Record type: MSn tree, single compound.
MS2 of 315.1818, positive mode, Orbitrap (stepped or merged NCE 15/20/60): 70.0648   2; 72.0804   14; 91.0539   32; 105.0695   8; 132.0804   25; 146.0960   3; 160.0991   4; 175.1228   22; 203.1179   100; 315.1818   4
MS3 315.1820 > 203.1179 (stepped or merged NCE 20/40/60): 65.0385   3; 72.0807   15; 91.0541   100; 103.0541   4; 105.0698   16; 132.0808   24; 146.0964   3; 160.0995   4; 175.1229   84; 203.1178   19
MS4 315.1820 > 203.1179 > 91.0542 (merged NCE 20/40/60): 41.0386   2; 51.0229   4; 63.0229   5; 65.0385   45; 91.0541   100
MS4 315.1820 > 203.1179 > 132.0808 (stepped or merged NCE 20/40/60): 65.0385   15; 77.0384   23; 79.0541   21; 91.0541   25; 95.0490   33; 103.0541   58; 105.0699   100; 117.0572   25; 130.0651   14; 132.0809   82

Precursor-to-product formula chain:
C17H23N4O2+ -(C5H8N2O)-> C12H15N2O+ -(C5H8N2O)-> C7H7+
C17H23N4O2+ -(C5H8N2O)-> C12H15N2O+ -(C3H5NO)-> C9H10N+
Question: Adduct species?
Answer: [M+H]+
Question: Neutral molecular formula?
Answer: C17H22N4O2
Question: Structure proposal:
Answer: C(C)(C)c1noc(CN2CCN(Cc3ccccc3)C(=O)C2)n1
